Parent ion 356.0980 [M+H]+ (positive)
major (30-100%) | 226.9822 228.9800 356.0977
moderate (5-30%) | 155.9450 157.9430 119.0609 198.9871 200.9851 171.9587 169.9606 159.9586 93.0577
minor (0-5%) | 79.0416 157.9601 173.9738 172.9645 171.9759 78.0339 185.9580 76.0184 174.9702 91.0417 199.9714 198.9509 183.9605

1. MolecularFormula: C15H22BrN3O2
2. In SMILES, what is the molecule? COC1CCCN(C(=O)c2cc(Br)cnc2N(C)C)CC1
3. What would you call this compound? 5-bromo-3-(4-methoxyazepane-1-carbonyl)-N,N-dimethylpyridin-2-amine
4. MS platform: Bruker timsTOF Pro 2
5. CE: 20/40/60 eV combined
6. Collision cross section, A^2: 172.6
